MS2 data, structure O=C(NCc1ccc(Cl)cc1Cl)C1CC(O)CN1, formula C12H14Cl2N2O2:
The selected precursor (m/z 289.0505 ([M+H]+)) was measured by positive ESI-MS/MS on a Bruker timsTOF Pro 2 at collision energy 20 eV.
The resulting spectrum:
68.0497  0.03 C4H6N+, 86.0605  1.00 C4H8NO+, 158.9770  0.11 C7H5Cl2+,
176.0036  0.06 C7H8Cl2N+, 244.0299  0.05 C11H12Cl2NO+, 289.0515  0.63 C12H15Cl2N2O2+
